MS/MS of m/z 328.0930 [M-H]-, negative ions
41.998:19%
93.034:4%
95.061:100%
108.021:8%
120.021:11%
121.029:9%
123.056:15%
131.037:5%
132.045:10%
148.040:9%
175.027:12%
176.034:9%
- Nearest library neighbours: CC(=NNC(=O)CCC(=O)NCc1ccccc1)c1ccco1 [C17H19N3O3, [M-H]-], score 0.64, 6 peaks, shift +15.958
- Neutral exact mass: 329.1012
- What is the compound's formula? C16H15N3O5
- Which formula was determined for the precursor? C16H14N3O5-
- What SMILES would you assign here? CC(=NNC(=O)CNC(=O)c1ccc2c(c1)OCO2)c1ccco1
- Instrument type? Orbitrap ID-X
- Collision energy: NCE 60
